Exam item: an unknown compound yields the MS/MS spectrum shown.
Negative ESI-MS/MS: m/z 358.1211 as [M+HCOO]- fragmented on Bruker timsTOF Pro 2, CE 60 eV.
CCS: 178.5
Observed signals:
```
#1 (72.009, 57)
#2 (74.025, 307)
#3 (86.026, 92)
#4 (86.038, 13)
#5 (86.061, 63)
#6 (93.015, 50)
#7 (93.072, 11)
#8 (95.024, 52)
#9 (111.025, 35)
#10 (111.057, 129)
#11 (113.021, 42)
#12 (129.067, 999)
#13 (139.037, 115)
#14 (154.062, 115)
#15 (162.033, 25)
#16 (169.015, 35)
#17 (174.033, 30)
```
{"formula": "C14H17F2N3O3", "smiles": "c1ccc(F)c(F)c1C(C)NC(=O)N1CCOC(C(N)=O)C1"}
